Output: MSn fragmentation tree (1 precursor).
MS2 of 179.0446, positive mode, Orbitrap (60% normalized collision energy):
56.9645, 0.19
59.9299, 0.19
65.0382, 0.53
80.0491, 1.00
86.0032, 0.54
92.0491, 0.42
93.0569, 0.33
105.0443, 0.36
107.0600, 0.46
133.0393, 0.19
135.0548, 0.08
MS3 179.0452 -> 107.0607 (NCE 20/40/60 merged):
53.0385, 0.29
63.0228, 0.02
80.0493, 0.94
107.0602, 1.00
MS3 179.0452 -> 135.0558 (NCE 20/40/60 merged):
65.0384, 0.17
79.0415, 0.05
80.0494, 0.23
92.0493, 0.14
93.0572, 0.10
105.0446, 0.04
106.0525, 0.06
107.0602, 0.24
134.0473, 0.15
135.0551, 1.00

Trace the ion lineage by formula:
C8H7N2O3+ -(C2O3)-> C6H7N2+
C8H7N2O3+ -(CO2)-> C7H7N2O+
Adduct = [M+H]+
Formula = C8H6N2O3
Smiles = c12cc(C(=O)O)ccc1[nH]c(=O)[nH]2
